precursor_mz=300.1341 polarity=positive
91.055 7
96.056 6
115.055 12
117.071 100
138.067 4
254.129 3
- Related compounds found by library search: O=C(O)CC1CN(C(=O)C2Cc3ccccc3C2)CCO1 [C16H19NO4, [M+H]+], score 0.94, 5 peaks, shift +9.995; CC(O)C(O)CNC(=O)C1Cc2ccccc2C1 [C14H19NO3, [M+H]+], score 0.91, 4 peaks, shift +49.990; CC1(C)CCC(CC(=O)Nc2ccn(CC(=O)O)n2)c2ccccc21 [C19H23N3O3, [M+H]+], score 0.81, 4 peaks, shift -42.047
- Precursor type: [M+H]+
- Best-fit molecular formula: C16H17N3O3
- Can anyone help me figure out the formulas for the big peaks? 117.071 C9H9+; 115.055 C9H7+; 91.055 C7H7+
- Characteristic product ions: 91.055 = benzyl/tropylium
- In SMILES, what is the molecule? O=C(O)Cn1cc(NC(=O)CC2CCc3ccccc32)cn1
- Instrument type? Bruker timsTOF Pro 2
- Energy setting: 40 eV
- CCS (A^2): 172.5
